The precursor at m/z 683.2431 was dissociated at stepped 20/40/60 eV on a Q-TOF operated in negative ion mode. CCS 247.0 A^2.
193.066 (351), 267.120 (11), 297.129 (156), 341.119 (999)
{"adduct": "[2M-H]-", "formula": "C15H22N2O5S", "fragments": "193.066 C6H13N2O3S-", "groups": "carboxylic acid, tertiary amine, sulfonamide, benzene ring, morpholine", "smiles": "C(=O)(O)c1cc(C)c(C)c(S(=O)(=O)NCCN2CCOCC2)c1", "name": "3,4-dimethyl-5-{[2-(morpholin-4-yl)ethyl]sulfamoyl}benzoic acid"}
